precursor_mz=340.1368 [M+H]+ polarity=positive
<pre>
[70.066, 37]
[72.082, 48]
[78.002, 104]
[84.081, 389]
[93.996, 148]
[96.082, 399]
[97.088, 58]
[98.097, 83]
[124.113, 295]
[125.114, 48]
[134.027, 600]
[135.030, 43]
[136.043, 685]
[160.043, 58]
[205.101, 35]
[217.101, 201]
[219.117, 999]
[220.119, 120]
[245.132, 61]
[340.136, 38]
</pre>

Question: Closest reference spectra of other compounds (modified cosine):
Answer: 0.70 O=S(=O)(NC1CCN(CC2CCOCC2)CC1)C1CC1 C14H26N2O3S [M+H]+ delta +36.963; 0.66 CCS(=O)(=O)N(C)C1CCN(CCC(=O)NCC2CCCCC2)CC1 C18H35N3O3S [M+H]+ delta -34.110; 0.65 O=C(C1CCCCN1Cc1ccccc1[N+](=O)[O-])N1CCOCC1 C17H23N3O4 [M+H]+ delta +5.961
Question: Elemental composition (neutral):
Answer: C12H25N3O4S2
Question: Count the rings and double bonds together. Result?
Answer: 2
Question: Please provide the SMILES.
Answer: CNS(=O)(=O)CCCN1CCCC(N2CCCS2(=O)=O)C1
Question: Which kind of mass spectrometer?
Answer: Bruker timsTOF Pro 2
Question: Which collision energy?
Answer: 40 eV
Question: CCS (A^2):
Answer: 172.7
